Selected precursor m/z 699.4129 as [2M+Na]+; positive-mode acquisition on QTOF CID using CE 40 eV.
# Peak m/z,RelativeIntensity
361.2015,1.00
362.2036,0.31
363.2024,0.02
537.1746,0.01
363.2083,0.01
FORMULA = C20H26N4O
